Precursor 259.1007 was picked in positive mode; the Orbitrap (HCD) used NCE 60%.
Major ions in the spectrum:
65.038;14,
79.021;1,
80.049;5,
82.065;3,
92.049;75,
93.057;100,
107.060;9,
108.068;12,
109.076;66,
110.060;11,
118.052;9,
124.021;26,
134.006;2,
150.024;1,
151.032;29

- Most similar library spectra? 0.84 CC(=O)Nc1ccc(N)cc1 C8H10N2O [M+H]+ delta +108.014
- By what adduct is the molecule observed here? [M+H]+
- What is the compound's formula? C13H14N4S
- Fragmentation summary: 151.032 C7H7N2S+; 118.052 C7H6N2+; 109.076 C6H9N2+; 108.068 C6H8N2+; 107.060 C6H7N2+; 93.057 C6H7N+; 92.049 C6H6N+
- Any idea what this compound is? 1,3-bis(4-aminophenyl)thiourea
- Propose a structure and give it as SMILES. Nc1ccc(N=C(S)Nc2ccc(N)cc2)cc1
